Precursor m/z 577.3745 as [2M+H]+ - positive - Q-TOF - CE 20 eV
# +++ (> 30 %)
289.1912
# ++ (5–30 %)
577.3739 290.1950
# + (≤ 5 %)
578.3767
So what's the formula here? C17H24N2O2. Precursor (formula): C34H49N4O4+. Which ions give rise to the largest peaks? 289.1912 C17H25N2O2+.
